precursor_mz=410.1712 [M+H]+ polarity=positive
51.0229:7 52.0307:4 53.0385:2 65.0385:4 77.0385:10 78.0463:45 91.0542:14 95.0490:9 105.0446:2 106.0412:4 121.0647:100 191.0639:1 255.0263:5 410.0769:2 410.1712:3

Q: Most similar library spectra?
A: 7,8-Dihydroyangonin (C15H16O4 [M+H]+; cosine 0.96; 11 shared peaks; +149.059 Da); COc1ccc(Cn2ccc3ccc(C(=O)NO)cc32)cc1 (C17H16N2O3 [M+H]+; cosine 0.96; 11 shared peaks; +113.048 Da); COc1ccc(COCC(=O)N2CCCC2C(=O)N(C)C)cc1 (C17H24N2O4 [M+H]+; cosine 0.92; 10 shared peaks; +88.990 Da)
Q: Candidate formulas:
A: C22H23N3O5 (+0.4 ppm), C12H21F2N9O5 (+1.3 ppm), C15H28F5N3S2 (-1.4 ppm), C10H26F2N7O6P (-2.7 ppm); 64 CHNOPSFCl formulas within 5 ppm
Q: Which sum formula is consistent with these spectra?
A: C22H23N3O5
Q: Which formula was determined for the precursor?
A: C22H24N3O5+
Q: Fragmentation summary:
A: 121.0647 C8H9O+, 91.0542 C7H7+, 78.0463 C6H6+
Q: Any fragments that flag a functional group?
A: 121.0647 = methoxybenzyl; 91.0542 = benzyl/tropylium; 77.0385 = phenyl
Q: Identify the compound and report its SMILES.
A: COC(=O)c1ccc2c(=O)n(Cc3ccc(OC)cc3)c(N3CCOCC3)nc2c1
Q: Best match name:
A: METHYL 3-[(4-METHOXYPHENYL)METHYL]-2-(MORPHOLIN-4-YL)-4-OXO-3,4-DIHYDROQUINAZOLINE-7-CARBOXYLATE
Q: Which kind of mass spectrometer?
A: Orbitrap ID-X, MSn scans merged into one pseudo-MS2
Q: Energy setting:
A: stepped or merged NCE 15/20/40/60
